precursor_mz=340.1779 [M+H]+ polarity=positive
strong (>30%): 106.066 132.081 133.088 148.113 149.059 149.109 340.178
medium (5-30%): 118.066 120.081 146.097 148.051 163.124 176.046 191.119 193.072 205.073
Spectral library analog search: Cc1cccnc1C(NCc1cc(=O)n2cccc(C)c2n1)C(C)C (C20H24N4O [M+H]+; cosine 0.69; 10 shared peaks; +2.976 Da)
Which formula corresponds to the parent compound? C18H21N5O2
Precursor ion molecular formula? C18H22N5O2+
Fragment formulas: 193.072 C8H9N4O2+; 149.109 C9H13N2+; 148.113 C10H14N+; 133.088 C9H11N+; 132.081 C9H10N+
Structure, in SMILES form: Cn1cnc2[nH]c(=O)cc(C(=O)NCc3cnccc3C(C)(C)C)c21
MS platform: Bruker timsTOF Pro 2
Energy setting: 40 eV
CCS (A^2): 189.0
